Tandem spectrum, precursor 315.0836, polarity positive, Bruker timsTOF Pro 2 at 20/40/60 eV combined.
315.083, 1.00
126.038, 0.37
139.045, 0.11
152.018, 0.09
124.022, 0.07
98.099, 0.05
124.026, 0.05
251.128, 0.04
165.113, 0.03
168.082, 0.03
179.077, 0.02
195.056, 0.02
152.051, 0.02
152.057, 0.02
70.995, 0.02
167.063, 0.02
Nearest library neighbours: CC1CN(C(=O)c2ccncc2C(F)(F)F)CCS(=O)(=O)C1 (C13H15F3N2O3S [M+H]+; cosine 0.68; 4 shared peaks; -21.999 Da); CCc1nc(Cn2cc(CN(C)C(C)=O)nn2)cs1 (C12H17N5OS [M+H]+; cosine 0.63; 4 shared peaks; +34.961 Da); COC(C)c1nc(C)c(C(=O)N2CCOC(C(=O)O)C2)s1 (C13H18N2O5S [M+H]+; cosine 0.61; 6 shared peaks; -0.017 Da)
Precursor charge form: [M+H-CH3OH]+
Which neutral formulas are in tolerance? C12H16F2N6O2S (+0.5 ppm), C14H22N2O4S2 (+1.3 ppm), C9H17F3N6O3S (-2.8 ppm), C10H15F5N6S (+7.6 ppm), C13H21ClF2O6 (+8.9 ppm); 93 CHNOPSFCl formulas within 10 ppm
What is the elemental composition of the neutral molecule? C14H22N2O4S2
Main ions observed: 139.045 C7H9NS+, 126.038 C6H8NS+, 124.022 C6H6NS+
Substructures: amide, sulfone, methoxy, thiazole
Annotation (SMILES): COC(C)c1nc(C)c(C(=O)N2CCS(=O)(=O)C(C)(C)C2)s1
